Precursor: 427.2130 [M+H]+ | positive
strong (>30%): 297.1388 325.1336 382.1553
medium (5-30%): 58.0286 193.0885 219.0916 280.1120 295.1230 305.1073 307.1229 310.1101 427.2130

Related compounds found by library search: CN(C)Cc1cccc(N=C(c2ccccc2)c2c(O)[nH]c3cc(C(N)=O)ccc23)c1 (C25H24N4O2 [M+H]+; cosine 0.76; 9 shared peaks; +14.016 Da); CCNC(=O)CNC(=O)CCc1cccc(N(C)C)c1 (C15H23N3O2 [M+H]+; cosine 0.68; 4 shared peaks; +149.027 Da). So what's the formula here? C26H26N4O2. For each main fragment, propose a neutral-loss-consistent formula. 382.1553 C24H20N3O2+, 325.1336 C22H17N2O+, 310.1101 C21H14N2O+, 307.1229 C22H15N2+, 297.1388 C21H17N2+. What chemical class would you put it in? Indoles and derivatives / Indolecarboxylic acids and derivatives. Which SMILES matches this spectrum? CNC(=O)c1ccc2c(C(=Nc3cccc(CN(C)C)c3)c3ccccc3)c(O)[nH]c2c1. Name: MEK inhibitor. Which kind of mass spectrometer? Orbitrap ID-X, MSn scans merged into one pseudo-MS2. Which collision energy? NCE 20/30/40/60 merged.
